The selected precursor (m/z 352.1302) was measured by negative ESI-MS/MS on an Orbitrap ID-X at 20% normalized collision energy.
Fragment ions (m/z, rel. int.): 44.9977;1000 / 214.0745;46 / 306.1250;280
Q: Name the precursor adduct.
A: [M+HCOO]-
Q: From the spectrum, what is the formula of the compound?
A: C18H17N3O2
Q: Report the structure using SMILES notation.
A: Cc1ccc(-c2cc(CC(=O)NCc3cccnc3)no2)cc1
